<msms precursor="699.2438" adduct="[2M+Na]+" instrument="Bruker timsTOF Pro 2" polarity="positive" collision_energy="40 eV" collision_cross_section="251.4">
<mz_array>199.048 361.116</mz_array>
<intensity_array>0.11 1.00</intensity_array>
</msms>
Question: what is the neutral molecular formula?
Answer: C19H18N2O4
Question: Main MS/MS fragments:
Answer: 361.116 C19H18N2NaO4+; 199.048 C9H8N2NaO2+
Question: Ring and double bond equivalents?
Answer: 12
Question: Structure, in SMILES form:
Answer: CC(C)(NC(=O)Cc1noc2ccccc12)c1ccc2c(c1)OCO2
Question: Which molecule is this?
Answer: N-[2-(1,3-dioxaindan-5-yl)propan-2-yl]-2-(1,2-benzoxazol-3-yl)acetamide
